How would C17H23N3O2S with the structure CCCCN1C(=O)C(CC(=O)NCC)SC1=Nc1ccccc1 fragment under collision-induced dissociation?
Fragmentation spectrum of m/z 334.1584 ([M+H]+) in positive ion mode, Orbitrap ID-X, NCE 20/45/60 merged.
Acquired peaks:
m/z: 55.018 | rel_int: 16.2 | ion: C3H3O+
m/z: 103.054 | rel_int: 19.0
m/z: 105.069 | rel_int: 100.0
m/z: 117.069 | rel_int: 11.1
m/z: 146.060 | rel_int: 22.9
m/z: 173.071 | rel_int: 84.8 | ion: C10H9N2O+
m/z: 213.066 | rel_int: 10.1
